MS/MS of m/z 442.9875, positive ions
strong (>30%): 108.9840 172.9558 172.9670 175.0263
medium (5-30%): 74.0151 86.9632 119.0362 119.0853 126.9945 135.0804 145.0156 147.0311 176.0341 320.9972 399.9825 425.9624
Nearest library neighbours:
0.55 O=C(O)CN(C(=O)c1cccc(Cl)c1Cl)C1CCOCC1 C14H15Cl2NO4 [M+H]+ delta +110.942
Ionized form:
[M+H]+
Formula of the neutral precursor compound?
C17H12Cl2N2O6S
Substructures:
ketone; urea; benzene ring; furan; aryl chloride
Annotation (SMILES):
O=S(C)(=O)Oc1ccc2c(NC(N)=O)c(C(=O)c3ccc(Cl)cc3Cl)oc2c1
Name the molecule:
Lirimilast
Which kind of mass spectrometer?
Orbitrap ID-X, MSn scans merged into one pseudo-MS2
Which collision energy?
NCE 15/20/40/60 merged
